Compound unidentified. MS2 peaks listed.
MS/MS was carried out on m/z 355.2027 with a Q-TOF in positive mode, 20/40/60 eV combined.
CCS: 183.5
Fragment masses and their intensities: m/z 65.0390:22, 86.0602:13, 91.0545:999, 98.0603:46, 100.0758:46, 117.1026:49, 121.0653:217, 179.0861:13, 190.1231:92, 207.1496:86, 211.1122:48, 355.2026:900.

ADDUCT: [M+H]+
PRECURSOR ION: C21H27N2O3+
DIAGNOSTIC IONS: 121.0653 = methoxybenzyl, 100.0758 = methylene-morpholinium, 91.0545 = benzyl/tropylium
FORMULA: C21H26N2O3
RDBE: 10
GROUPS: amide; methoxy; tertiary amine; benzene ring; morpholine
SMILES: COc1ccc(CC(=O)NCC2CN(Cc3ccccc3)CCO2)cc1
